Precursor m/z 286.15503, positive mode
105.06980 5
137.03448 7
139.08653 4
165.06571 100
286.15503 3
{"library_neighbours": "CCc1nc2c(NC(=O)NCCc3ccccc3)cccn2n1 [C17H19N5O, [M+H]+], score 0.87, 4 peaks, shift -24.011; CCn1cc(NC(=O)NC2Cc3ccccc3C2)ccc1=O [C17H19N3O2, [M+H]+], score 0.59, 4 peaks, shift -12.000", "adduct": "[M+H]+", "neutral_mass": "285.1477", "candidate_formulas": "C16H19N3O2 (+0.1 ppm), C13H23ClF3N (+2.2 ppm), C8H23N5O4S (+2.4 ppm), C11H20ClN7 (+3.1 ppm), C11H22F3N3S (-3.2 ppm); 11 CHNOPSFCl formulas within 5 ppm", "formula": "C16H19N3O2", "fragments": "165.06571 C8H9N2O2+, 139.08653 C7H11N2O+, 137.03448 C6H5N2O2+, 105.06980 C8H9+", "rdbe": "9", "groups": "urea; benzene ring; pyridine", "smiles": "CCn1cc(NC(=O)NC(C)c2ccccc2)ccc1=O", "instrument": "Orbitrap ID-X", "collision_energy": "NCE 30%"}
